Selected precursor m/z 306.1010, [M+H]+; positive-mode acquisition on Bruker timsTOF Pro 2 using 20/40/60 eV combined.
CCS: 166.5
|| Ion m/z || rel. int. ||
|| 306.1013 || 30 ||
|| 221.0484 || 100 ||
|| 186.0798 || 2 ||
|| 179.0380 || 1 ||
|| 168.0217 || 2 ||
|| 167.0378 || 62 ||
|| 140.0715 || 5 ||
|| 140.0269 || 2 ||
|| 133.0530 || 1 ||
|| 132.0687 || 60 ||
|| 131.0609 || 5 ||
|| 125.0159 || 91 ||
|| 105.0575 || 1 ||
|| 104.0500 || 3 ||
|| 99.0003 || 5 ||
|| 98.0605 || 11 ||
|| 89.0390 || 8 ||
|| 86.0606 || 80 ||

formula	C15H16ClN3O2
smiles	O=C1CCCN1CCc1nc(Cc2cccc(Cl)c2)no1
